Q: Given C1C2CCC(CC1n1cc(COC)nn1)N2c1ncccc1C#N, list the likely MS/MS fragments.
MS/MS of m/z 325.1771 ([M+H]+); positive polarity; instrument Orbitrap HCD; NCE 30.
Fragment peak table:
HIGH, above 30% of base peak:
120.0552 [C6H6N3+],212.1183 [C13H14N3+]
MID, 5-30%:
67.0538 [C5H7+],93.0695 [C7H9+],132.0550 [C7H6N3+],156.0552 [C9H6N3+],265.1452
